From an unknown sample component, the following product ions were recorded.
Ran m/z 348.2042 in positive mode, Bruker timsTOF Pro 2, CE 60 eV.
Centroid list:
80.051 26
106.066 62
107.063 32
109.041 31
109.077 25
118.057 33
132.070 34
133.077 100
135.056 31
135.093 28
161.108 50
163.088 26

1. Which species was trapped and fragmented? [M+H]+
2. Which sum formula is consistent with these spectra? C17H25N5O3
3. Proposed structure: CCn1cc(C(=O)N2CCN3C(=O)NCC3C2)c(C2CCOCC2)n1
4. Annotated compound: 7-[1-ethyl-3-(oxan-4-yl)-1H-pyrazole-4-carbonyl]-octahydroimidazo[1,5-a]pyrazin-3-one
